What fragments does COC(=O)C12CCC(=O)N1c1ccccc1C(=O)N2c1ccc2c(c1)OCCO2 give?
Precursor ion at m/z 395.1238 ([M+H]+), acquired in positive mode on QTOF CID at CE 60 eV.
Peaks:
107.013 13 C6H3O2+
128.050 24 C9H6N+
129.058 42 C9H7N+
130.029 14 C8H4NO+
130.042 13 C9H6O+
132.045 9 C8H6NO+
144.045 15 C9H6NO+
144.081 20 C10H10N+
156.045 45 C10H6NO+
157.053 72 C10H7NO+
172.076 18 C11H10NO+
184.040 46 C11H6NO2+
185.048 100 C11H7NO2+
188.071 21 C11H10NO2+
212.035 40 C12H6NO3+
307.108 9 C18H15N2O3+
CCS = 186.8
